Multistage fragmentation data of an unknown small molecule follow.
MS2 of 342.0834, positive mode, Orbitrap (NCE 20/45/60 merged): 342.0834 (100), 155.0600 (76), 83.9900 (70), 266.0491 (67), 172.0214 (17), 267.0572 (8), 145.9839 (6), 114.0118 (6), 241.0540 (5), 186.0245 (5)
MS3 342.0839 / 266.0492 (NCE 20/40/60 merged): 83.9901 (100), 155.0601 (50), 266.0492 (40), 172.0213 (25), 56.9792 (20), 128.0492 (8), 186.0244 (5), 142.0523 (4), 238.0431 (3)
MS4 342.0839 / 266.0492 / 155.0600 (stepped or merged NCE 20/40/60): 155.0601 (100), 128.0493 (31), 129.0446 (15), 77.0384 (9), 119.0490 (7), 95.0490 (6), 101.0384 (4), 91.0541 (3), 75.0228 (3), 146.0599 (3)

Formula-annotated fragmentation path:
C16H16N5S2+, minus C3H8S gives C13H8N5S+
So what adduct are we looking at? [M+H]+. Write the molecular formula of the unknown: C16H15N5S2. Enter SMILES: c1ccc(-c2nn3c(CSC(C)C)nnc3s2)c2ncccc12.
